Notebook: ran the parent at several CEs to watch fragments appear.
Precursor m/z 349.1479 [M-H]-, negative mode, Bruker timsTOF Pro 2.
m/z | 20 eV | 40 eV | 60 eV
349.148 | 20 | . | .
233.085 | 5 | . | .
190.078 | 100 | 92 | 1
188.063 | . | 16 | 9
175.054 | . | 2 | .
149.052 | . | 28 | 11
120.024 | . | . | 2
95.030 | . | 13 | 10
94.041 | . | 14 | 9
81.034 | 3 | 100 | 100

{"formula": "C20H19FN4O", "smiles": "O=C(Nc1ccnn1Cc1ccc(F)cc1)NC1Cc2ccccc2C1", "name": "1-(2,3-dihydro-1H-inden-2-yl)-3-{1-[(4-fluorophenyl)methyl]-1H-pyrazol-5-yl}urea"}
